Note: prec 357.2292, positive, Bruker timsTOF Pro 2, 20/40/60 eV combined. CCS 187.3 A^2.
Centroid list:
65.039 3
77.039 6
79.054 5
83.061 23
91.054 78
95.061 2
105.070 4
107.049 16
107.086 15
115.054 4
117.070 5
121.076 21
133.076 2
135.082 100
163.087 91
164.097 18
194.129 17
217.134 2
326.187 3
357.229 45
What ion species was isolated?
[M+H]+
Neutral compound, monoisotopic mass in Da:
356.2212
Looking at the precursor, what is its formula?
C20H29N4O2+
Annotate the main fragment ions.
163.087 C9H11N2O+, 135.082 C9H11O+, 91.054 C7H7+
Fragment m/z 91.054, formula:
C7H7+
From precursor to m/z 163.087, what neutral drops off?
C11H18N2O
What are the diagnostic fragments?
91.054 = benzyl/tropylium; 77.039 = phenyl
What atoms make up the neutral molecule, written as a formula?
C20H28N4O2
What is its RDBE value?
9
Which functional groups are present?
lactam, secondary amine, benzene ring, imidazole
Translate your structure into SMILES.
CCOc1ccccc1CNCC1CCC(=O)N(C)C1c1nccn1C
